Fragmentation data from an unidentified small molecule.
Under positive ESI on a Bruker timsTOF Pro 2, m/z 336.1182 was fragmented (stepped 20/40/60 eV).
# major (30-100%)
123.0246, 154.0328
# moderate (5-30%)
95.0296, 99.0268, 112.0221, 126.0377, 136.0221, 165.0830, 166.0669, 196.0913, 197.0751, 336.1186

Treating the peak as [M+H]+ leaves a neutral of 336.1182 - 1.0073 = 335.1109 Da.
Candidates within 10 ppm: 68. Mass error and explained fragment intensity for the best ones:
C9H18FN9S2 -0.4 ppm, 100%
C16H18FN3O2S +1.6 ppm, 100%
C13H16F3N3O4 +4.9 ppm, 100%
The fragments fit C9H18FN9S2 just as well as C16H18FN3O2S, but the true formula is C16H18FN3O2S (+1.6 ppm, RDBE 9).
With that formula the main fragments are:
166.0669 C9H9FNO+, loss of C7H10N2OS
165.0830 C9H10FN2+, loss of C7H9NO2S
126.0377 C6H8NS+, loss of C10H11FN2O2
123.0246 C7H4FO+, loss of C9H15N3OS
95.0296 C6H4F+, loss of C10H15N3O2S
Confirmed: c1(C(C)C)ncsc1C(=O)NCCNC(=O)c1ccc(F)cc1 (C16H18FN3O2S).
